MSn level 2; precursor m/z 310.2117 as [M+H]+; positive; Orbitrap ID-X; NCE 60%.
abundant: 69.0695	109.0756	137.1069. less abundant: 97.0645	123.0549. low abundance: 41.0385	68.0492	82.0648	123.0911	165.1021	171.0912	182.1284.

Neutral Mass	309.2052
Formula	C16H27N3O3
Smiles	CCn1nc(C)c(CC(=O)NC(C)(C)CCC(=O)OC)c1C
